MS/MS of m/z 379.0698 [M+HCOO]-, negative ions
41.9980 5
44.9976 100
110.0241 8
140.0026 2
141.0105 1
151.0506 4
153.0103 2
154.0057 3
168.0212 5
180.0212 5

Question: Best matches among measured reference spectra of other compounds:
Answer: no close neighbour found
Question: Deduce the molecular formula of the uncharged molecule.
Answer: C16H15ClN2O4
Question: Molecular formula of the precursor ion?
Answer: C17H16ClN2O6-
Question: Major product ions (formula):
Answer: 151.0506 C7H7N2O2-; 110.0241 C5H4NO2-; 41.9980 CNO-
Question: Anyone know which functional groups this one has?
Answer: amide; lactam; benzene ring; furan; aryl chloride
Question: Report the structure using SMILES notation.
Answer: O=C(NCCN1Cc2cc(Cl)ccc2OCC1=O)c1ccoc1
Question: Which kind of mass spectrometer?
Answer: Orbitrap ID-X
Question: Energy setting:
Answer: NCE 60
